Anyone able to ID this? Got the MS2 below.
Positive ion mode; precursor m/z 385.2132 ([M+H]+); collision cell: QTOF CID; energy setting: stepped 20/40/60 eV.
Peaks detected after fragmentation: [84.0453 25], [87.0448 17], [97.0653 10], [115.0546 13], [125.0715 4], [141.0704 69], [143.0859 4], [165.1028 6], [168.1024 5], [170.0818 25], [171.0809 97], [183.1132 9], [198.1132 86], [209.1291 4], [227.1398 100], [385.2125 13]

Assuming [M+H]+, subtracting the adduct gives 385.2132 - 1.0073 = 384.2059 Da for the neutral.
Mass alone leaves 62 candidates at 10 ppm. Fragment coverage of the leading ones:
C13H30FN6O4P +2.4 ppm, 65%
C22H28N2O4 +2.6 ppm, 91%
C20H30F2N2OS +3.2 ppm, 88%
C16H29N6O3P +5.3 ppm, 91%
Parsimony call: C22H28N2O4 (+2.6 ppm, RDBE 10) beats C16H29N6O3P, which covers the fragments equally but needs more heteroatom kinds.
Candidate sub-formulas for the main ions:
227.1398 C11H19N2O3+, loss of C11H10O
198.1132 C10H16NO3+, loss of C12H13NO
171.0809 C12H11O+, loss of C10H18N2O3
141.0704 C11H9+, loss of C11H20N2O4
84.0453 C4H6NO+, loss of C18H23NO3
Formula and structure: C22H28N2O4; COc1ccc2ccccc2c1CNC(=O)N1CC(C)OC2(CCOCC2)C1
